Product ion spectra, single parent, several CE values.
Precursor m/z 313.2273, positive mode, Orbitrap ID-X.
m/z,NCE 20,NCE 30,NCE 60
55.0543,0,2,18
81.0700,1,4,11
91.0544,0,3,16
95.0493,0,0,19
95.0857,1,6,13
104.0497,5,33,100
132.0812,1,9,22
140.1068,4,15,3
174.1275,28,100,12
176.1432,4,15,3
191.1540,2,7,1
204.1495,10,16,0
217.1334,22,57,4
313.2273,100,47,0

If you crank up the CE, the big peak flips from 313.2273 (C20H29N2O+) to 104.0497 (C7H6N+).
{"adduct": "[M+H]+", "formula": "C20H28N2O", "smiles": "CCCCCC(=NNC(=O)C1C2CCCCC21)c1ccccc1"}
